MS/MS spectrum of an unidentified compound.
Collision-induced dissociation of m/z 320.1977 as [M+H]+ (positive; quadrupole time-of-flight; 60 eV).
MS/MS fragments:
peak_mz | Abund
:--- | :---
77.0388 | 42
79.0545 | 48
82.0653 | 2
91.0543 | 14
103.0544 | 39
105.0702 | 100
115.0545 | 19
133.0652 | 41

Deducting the [M+H]+ adduct from the precursor gives 320.1977 - 1.0073 = 319.1904 Da.
Elemental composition C17H25N3O3 (+2.6 ppm, RDBE 7), picked from 17 formulas within 10 ppm.
Formulas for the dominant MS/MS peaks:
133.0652 C9H9O+, loss of C8H17N3O2
115.0545 C9H7+, loss of C8H19N3O3
105.0702 C8H9+, loss of C9H17N3O3
103.0544 C8H7+, loss of C9H19N3O3
91.0543 C7H7+, loss of C10H19N3O3; benzyl/tropylium
79.0545 C6H7+, loss of C11H19N3O3
77.0388 C6H5+, loss of C11H21N3O3; phenyl
Possible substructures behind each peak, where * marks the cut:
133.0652 *C(=O)c1ccccc1CC
105.0702 *c1ccccc1CC
103.0544 *c1ccccc1CC
91.0543 *Cc1ccccc1*
Compound: CCc1ccccc1C(=O)N1CCOC(CN(C)CC(N)=O)C1; Formula: C17H25N3O3
